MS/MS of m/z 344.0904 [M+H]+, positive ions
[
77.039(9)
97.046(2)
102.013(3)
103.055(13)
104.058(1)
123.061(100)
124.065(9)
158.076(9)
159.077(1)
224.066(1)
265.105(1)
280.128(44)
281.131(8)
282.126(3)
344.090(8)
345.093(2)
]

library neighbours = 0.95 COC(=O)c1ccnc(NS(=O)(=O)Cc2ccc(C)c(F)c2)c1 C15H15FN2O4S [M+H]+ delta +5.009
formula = C14H18FN3O2S2
fragments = 123.061 C8H8F+; 77.039 C6H5+
smiles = Cc1ccc(CS(=O)(=O)Nc2nnc(C(C)(C)C)s2)cc1F
instrument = Bruker timsTOF Pro 2
collision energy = 20/40/60 eV combined
ccs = 170.5
